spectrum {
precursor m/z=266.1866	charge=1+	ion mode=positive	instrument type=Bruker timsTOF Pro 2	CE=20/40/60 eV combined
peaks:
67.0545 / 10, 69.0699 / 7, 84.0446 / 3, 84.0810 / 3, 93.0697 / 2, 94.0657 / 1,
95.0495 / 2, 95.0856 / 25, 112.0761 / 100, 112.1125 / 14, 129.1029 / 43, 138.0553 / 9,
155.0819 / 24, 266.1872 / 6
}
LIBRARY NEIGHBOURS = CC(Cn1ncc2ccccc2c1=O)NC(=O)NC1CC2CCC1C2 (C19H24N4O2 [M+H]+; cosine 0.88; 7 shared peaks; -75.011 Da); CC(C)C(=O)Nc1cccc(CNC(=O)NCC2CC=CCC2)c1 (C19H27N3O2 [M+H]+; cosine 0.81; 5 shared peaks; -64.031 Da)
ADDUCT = [M+H]+
NEUTRAL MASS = 265.1790
CANDIDATE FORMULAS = C14H23N3O2 (+1.1 ppm), C11H24FN3O3 (-3.2 ppm), C9H24ClN7 (+4.3 ppm), C12H28NO3P (-5.1 ppm); 7 CHNOPSFCl formulas within 10 ppm
FORMULA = C14H23N3O2
SMILES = NC(=O)C1CCC(NC(=O)NC2CC3CCCC32)C1
